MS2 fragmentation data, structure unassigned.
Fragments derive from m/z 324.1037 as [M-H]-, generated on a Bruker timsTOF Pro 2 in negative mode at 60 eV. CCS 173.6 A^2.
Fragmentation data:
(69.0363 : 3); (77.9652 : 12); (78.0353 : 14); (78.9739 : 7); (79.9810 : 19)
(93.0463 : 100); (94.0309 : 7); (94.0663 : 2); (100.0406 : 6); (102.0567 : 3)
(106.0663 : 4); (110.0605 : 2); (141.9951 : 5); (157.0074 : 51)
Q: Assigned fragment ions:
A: 157.0074 C5H5N2O2S-, 93.0463 C5H5N2-, 79.9810 H2NO2S-
Q: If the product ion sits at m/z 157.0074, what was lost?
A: C9H13NO2
Q: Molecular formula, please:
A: C14H19N3O4S
Q: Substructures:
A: amide, sulfonamide, pyridine, morpholine
Q: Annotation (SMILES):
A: O=C(CCNS(=O)(=O)c1cccnc1)N1CCOCC12CC2
